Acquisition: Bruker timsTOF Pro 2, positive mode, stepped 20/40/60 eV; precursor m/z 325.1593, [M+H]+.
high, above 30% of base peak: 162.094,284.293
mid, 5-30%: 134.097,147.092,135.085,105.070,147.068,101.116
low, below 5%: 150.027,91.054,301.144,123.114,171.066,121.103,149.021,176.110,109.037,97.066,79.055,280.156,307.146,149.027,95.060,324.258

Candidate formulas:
C16H24N2O3S (+3.9 ppm), C11H22F2N6OS (-7.3 ppm), C13H20N6O4 (-8.0 ppm); 39 CHNOPSFCl formulas within 10 ppm
Formula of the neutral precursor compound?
C16H24N2O3S
Annotate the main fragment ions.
147.068 C9H9NO+, 134.097 C9H12N+, 105.070 C8H9+
Neutral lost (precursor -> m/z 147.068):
C7H16NO2S
What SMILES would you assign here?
CC1CCCN(S(=O)(=O)N2CCOc3c(C)cc(C)cc32)C1
